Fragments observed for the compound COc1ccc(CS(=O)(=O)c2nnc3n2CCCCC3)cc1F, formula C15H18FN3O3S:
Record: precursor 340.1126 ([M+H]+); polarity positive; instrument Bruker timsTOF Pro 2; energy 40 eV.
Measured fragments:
high (>30%): [139.0558 [C8H8FO+]; 150.1033]
mid (5-30%): [207.0811; 221.0968; 245.1333; 261.1282; 276.1516]
low (<5%): [96.0559 [C4H6N3+]; 105.0336 [C7H5O+]; 108.0559 [C5H6N3+]; 122.0720; 190.0778; 234.1051; 244.1252; 246.1041; 260.1199]
